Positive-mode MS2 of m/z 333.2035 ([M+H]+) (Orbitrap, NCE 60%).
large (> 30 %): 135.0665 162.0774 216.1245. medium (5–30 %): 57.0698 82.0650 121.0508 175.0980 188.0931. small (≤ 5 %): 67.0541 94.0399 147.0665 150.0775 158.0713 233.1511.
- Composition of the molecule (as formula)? C16H24N6O2
- What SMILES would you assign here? n1nc2c(N3CCC(NC(=O)OC(C)(C)C)CC3)nccn2c1C
